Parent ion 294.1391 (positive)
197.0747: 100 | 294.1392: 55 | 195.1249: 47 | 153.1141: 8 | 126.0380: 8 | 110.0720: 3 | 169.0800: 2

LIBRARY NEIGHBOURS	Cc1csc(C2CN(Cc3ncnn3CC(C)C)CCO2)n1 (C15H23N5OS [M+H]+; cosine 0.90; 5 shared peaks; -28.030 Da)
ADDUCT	[M+H]+
CANDIDATE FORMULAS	C13H19N5OS (+2.7 ppm), C12H21ClFN3O2 (+4.1 ppm), C8H19F4N5S (+7.1 ppm); 22 CHNOPSFCl formulas within 10 ppm
FORMULA	C13H19N5OS
PRECURSOR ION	C13H20N5OS+
FRAGMENTS	197.0747 C9H13N2OS+, 195.1249 C9H15N4O+, 153.1141 C7H13N4+, 126.0380 C6H8NS+, 110.0720 C5H8N3+
SMILES	Cc1csc(C2CN(Cc3nnc(C)n3C)CCO2)n1
INSTRUMENT	Bruker timsTOF Pro 2
COLLISION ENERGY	20 eV
CCS	163.2
